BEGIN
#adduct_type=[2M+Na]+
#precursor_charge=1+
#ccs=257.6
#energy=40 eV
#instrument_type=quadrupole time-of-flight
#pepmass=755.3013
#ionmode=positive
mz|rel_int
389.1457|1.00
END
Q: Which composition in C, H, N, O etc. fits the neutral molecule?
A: C19H21F3N2O2
